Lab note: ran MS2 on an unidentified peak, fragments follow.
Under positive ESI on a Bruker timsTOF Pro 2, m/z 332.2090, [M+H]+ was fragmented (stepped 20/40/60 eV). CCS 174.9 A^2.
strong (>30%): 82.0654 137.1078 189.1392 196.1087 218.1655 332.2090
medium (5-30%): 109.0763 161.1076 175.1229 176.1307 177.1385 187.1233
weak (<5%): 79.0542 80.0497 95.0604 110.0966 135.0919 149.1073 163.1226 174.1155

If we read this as [M+H]+, the neutral should be 332.2090 - 1.0073 = 331.2017 Da.
Q: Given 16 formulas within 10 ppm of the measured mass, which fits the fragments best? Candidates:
C17H25N5O2 +2.7 ppm, 100%
C12H23F2N9 -8.2 ppm, 78%
C22H25N3 -9.4 ppm, 80%
m/z 196.1087 fits C17H25N5O2 (as C9H14N3O2+) and rules out C22H25N3.
On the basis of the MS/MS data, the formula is C17H25N5O2 (+2.7 ppm; 8 rings and double bonds).
What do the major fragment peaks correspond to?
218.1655 C13H20N3+, loss of C4H6N2O2
196.1087 C9H14N3O2+, loss of C8H12N2
189.1392 C12H17N2+, loss of C5H9N3O2
161.1076 C10H13N2+, loss of C7H13N3O2
137.1078 C8H13N2+, loss of C9H13N3O2
109.0763 C6H9N2+, loss of C11H17N3O2
82.0654 C5H8N+, loss of C12H18N4O2
Substructure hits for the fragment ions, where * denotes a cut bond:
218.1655 *CN1CCCC1c1nc2c(n1C)CCCC2
196.1087 *C1CCCN1Cc1noc(COC)n1
189.1392 *CCCC(*)c1nc2c(n1C)CCCC2
161.1076 *CC(*)c1nc2c(n1C)CCCC2
Candidate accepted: COCc1nc(CN2CCCC2c2nc3c(n2C)CCCC3)no1, C17H25N5O2.
Spatial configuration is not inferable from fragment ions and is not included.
